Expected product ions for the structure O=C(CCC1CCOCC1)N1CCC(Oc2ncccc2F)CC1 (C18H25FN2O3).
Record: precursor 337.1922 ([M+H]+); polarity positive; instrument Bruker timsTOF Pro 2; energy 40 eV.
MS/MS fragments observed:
strong (>30%): 95.0861 84.0813
medium (5-30%): 141.0916 123.0808 114.0354 110.0606 97.0655 93.0702 67.0549
weak (<5%): 206.1542 79.0549
